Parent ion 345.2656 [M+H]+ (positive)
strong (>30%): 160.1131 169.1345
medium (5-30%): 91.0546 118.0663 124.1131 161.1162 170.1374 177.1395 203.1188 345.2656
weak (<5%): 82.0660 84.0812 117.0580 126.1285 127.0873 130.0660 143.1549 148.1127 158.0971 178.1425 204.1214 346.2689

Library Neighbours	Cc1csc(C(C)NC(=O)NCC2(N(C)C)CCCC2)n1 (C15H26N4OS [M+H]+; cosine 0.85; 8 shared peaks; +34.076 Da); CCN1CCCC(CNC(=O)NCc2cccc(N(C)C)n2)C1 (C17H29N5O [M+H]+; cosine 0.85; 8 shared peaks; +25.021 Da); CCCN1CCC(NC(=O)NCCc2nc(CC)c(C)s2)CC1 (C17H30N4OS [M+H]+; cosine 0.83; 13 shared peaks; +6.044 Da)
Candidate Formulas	C20H32N4O (+2.1 ppm), C17H36N4OS (-7.7 ppm), C20H37FOS (+9.9 ppm); 11 CHNOPSFCl formulas within 10 ppm
Formula	C20H32N4O
Fragments	177.1395 C11H17N2+; 169.1345 C9H17N2O+; 160.1131 C11H14N+
Smiles	CCCN1CCC(CNC(=O)NCc2ccccc2N2CCCC2)C1
Name	3-[(1-propylpyrrolidin-3-yl)methyl]-1-{[2-(pyrrolidin-1-yl)phenyl]methyl}urea
Instrument	Bruker timsTOF Pro 2
Collision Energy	20/40/60 eV combined
Ccs	183.4
